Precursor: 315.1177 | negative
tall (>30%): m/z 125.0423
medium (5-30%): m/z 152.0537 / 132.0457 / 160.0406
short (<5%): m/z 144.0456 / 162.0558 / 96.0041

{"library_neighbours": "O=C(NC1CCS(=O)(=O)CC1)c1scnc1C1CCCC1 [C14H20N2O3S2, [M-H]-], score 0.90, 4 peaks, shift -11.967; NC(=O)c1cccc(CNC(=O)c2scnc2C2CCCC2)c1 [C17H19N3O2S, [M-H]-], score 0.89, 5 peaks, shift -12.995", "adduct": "[M-H]-", "formula": "C17H20N2O2S", "smiles": "O=C(NCc1cccc(CO)c1)c1scnc1C1CCCC1", "instrument": "Bruker timsTOF Pro 2", "collision_energy": "40 eV", "ccs": "182.0"}
